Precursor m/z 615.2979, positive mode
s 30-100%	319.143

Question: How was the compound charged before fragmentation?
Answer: [2M+Na]+
Question: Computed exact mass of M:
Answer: 296.1536
Question: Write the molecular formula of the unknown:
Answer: C15H21FN2O3
Question: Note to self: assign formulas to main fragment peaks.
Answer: 319.143 C15H21FN2NaO3+
Question: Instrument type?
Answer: Bruker timsTOF Pro 2
Question: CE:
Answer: 20/40/60 eV combined
Question: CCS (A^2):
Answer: 239.2
